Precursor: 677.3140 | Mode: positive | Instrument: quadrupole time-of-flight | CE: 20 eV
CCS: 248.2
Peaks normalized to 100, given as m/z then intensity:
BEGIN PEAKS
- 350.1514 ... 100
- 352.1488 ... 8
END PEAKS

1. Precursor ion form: [2M+Na]+
2. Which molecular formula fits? C15H25N3O3S
